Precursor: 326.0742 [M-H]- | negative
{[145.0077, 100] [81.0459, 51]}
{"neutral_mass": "327.0808", "formula": "C14H18ClN3O2S", "fragments": "145.0077 C4H5N2O2S-, 81.0459 C4H5N2-", "smiles": "Clc1ccc(C(NS(=O)(=O)c2cnn(C)c2)C(C)C)cc1", "instrument": "Bruker timsTOF Pro 2", "collision_energy": "40 eV", "ccs": "171.9"}
